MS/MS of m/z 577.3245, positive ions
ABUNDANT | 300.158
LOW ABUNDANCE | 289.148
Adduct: [2M+Na]+
Formula: C16H23NO3
Rdbe: 6
Instrument: Bruker timsTOF Pro 2
Collision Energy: 20 eV
Ccs: 231.0
